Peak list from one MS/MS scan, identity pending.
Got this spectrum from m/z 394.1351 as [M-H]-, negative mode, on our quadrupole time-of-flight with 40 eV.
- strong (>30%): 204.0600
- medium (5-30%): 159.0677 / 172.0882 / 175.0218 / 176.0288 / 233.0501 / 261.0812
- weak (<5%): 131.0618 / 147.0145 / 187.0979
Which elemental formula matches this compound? C20H21N5O2S. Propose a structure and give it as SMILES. CCn1c(SCC(=O)NC(=O)NCc2ccccc2)nnc1-c1ccccc1.
